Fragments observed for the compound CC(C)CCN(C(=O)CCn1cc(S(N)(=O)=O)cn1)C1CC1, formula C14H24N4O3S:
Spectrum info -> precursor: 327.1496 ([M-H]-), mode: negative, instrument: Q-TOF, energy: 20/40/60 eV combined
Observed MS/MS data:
67.0306 | 33
77.9662 | 545
118.9926 | 87
146.0031 | 999
200.0139 | 171
327.1500 | 549
